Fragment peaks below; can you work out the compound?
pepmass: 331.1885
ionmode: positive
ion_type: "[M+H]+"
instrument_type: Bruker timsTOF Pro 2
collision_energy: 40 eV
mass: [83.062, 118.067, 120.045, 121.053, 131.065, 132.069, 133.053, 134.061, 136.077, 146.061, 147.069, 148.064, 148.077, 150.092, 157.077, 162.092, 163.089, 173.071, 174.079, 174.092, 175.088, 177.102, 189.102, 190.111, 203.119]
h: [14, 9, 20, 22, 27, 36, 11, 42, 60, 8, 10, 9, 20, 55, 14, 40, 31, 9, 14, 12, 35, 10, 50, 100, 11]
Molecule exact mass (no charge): 330.1804
What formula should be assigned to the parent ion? C16H23N6O2+
Base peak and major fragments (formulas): 190.111 C9H12N5+, 189.102 C11H13N2O+, 150.092 C9H12NO+, 136.077 C8H10NO+, 134.061 C8H8NO+
m/z 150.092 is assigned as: C9H12NO+
What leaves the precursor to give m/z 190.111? C7H11NO2
Chemical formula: C16H22N6O2
What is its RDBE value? 9
Does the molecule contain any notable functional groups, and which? amide, methoxy, aniline nitrogen, benzene ring, piperazine
SMILES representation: CCc1nnnn1CC(=O)N1CCN(c2ccccc2OC)CC1
